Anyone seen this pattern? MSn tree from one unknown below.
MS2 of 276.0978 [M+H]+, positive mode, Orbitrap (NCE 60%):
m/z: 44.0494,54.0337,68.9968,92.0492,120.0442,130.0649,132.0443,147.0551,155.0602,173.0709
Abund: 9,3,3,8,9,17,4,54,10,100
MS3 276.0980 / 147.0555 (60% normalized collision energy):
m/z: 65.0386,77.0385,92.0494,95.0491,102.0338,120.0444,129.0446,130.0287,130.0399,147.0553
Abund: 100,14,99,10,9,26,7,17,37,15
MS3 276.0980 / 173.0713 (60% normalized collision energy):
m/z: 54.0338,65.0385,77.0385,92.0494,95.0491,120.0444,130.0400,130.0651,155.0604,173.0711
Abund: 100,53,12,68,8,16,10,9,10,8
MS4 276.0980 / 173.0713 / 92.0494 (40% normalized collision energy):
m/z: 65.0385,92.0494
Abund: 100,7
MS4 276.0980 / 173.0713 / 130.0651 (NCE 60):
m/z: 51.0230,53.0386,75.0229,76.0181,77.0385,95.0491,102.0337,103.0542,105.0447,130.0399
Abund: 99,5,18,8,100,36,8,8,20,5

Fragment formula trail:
C13H14N3O4+, minus C5H7NO3 gives C8H7N2O+
C13H14N3O4+, minus C3H5NO3 gives C10H9N2O+, minus CHNO gives C9H8N+
Give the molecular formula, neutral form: C13H13N3O4
In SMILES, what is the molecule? CC(NC(=O)CC(=O)O)c1nc(=O)c2ccccc2[nH]1
